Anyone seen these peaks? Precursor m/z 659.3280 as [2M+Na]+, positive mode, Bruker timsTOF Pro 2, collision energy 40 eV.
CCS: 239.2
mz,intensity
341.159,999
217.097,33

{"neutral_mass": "318.1692", "formula": "C16H22N4O3", "fragments": "341.159 C16H22N4NaO3+; 217.097 C12H13N2O2+", "smiles": "Cc1cc(CN2CCCC(O)(Cc3nc(C4CC4)no3)C2)on1"}
